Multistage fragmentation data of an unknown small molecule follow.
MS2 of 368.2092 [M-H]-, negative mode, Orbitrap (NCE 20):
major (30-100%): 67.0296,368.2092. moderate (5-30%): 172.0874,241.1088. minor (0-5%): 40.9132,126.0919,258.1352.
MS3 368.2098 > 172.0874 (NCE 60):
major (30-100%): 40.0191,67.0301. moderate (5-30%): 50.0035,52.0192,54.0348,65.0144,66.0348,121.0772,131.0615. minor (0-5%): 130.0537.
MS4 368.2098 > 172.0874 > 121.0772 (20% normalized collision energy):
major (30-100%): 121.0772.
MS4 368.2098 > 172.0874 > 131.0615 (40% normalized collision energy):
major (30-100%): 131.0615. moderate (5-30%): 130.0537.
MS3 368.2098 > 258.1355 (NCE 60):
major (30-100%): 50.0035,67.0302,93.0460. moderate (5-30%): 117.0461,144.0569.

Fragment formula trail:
C20H26N5O2- -(C10H16N2O2)-> C10H10N3- -(C3HN)-> C7H9N2-
C20H26N5O2- -(C10H16N2O2)-> C10H10N3- -(C2H3N)-> C8H7N2-
C20H26N5O2- -(C7H10O)-> C13H16N5O-
Formula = C20H27N5O2
Smiles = CC(CC(=O)NCc1cccnc1-n1ccnc1)NC(=O)C1CCCCC1
